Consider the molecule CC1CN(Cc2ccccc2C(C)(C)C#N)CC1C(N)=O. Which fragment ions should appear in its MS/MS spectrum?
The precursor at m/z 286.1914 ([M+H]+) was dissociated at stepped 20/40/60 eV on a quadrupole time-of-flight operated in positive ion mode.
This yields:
Tall (30-100%): [143.0737 [C10H9N+] / 158.0971 [C11H12N+] / 286.1920 [C17H24N3O+]]
Medium (5-30%): [91.0548 [C7H7+] / 115.0549 [C9H7+] / 117.0579 [C8H7N+] / 131.0862 [C10H11+] / 142.0661 [C10H8N+] / 160.1126 [C11H14N+] / 269.1655 [C17H21N2O+]]
Short (0-5%): [117.0698 [C9H9+] / 118.0655 [C8H8N+] / 127.0873 [C6H11N2O+] / 129.0706 [C10H9+] / 130.0657 [C9H8N+] / 141.0707 [C11H9+] / 157.0889 [C11H11N+] / 241.1711 [C16H21N2+]]
